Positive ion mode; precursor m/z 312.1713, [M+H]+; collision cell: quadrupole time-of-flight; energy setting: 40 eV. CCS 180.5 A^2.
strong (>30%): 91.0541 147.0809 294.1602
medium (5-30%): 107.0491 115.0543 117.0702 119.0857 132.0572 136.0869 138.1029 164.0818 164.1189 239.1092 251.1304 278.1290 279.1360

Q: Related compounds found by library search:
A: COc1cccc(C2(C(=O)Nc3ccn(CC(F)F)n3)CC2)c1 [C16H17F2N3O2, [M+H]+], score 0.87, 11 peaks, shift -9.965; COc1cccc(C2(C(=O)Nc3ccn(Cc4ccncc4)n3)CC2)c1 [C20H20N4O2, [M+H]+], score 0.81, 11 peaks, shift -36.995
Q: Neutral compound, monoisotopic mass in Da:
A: 311.1634
Q: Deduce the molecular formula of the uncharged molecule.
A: C18H21N3O2
Q: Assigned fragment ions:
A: 294.1602 C18H20N3O+; 279.1360 C17H17N3O+; 147.0809 C10H11O+; 138.1029 C7H12N3+; 132.0572 C7H6N3+; 117.0702 C9H9+; 115.0543 C9H7+; 91.0541 C7H7+
Q: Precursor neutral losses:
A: H2O (water) to 294.1602
Q: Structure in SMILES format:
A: COc1cccc(C2(C(=O)Nc3cc4n(n3)CCCC4)CC2)c1
Q: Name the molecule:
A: 1-(3-methoxyphenyl)-N-{4H,5H,6H,7H-pyrazolo[1,5-a]pyridin-2-yl}cyclopropane-1-carboxamide
